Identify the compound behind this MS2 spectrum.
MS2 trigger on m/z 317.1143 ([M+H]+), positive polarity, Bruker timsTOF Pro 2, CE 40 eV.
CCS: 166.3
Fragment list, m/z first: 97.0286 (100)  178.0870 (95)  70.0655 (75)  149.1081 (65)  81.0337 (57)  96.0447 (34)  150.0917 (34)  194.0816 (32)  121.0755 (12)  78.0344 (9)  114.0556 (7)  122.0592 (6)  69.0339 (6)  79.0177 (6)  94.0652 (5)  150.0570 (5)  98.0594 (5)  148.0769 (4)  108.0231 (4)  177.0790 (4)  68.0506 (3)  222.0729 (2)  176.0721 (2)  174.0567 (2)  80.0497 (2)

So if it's [M+H]+, the molecule itself is 317.1143 - 1.0073 = 316.1070 Da.
Neutral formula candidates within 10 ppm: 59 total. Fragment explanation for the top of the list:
C13H17FN2O6 -0.1 ppm, 100%
C9H16N8O3S +1.3 ppm, 100%
C16H16N2O5 +3.5 ppm, 99%
C14H13FN6O2 -4.4 ppm, 99%
C15H17N4O2P -6.0 ppm, 99%
Fragment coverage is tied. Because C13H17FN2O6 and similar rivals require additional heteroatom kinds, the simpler C16H16N2O5 is chosen (+3.5 ppm; RDBE 10).
So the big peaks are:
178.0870 C10H12NO2+, loss of C6H5NO3
97.0286 C5H5O2+, loss of C11H12N2O3
96.0447 C5H6NO+, loss of C11H11NO4
81.0337 C5H5O+, loss of C11H12N2O4
70.0655 C4H8N+, loss of C12H9NO5; pyrrolinium (proline/pyrrolidine immonium)
Bond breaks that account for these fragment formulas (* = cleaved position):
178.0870 *Cc1ccc(C(=O)N2CCCC2*)o1
96.0447 *n1ccccc1=O
81.0337 *Cc1ccc(*)o1
70.0655 *C1CCCN1*
Hit: 1-{5-[(2-oxo-1,2-dihydropyridin-1-yl)methyl]furan-2-carbonyl}pyrrolidine-2-carboxylic acid, C16H16N2O5, O=C(O)C1CCCN1C(=O)c1ccc(Cn2ccccc2=O)o1
